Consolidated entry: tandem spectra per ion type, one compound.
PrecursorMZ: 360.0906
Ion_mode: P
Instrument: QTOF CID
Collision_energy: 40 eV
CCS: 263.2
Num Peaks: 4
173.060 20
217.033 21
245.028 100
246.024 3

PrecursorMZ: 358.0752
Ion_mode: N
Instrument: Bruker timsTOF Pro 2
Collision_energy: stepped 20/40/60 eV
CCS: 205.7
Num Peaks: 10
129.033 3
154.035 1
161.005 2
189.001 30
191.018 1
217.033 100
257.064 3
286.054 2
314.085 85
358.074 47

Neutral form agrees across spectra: 359.0833 from 360.0906 as [M+H]+, 359.0825 from 358.0752 as [M-H]-.
1. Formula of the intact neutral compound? C18H17NO5S
2. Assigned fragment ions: from the [M+H]+ precursor, 245.028 C13H9O3S+; 217.033 C12H9O2S+
3. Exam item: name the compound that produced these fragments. 1-[5-(2,3-dihydro-1,4-benzodioxin-6-yl)thiophene-2-carbonyl]pyrrolidine-2-carboxylic acid
4. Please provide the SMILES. O=C(O)C1CCCN1C(=O)c1ccc(-c2ccc3c(c2)OCCO3)s1
